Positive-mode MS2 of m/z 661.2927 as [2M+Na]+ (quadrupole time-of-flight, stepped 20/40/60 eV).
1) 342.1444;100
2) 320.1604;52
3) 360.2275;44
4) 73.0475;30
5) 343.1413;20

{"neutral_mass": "319.1532", "formula": "C16H21N3O4"}
